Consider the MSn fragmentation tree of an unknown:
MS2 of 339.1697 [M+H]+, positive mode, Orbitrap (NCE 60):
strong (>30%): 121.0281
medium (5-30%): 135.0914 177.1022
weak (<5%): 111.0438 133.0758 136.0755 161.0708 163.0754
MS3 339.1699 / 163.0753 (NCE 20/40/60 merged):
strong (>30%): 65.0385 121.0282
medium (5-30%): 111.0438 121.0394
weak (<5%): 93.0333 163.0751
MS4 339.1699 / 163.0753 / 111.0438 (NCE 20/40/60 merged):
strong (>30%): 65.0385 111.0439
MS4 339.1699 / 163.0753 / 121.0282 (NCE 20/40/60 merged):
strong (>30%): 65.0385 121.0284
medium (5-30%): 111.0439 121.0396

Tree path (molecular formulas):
C20H23N2O3+, minus C10H12N2O gives C10H11O2+, minus C4H4 gives C6H7O2+
C20H23N2O3+, minus C10H12N2O gives C10H11O2+, minus C3H6 gives C7H5O2+
- Elemental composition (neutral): C20H22N2O3
- Molecular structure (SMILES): CC(=O)N1CCc2ccc(NC(=O)c3ccc(OC(C)C)cc3)cc21
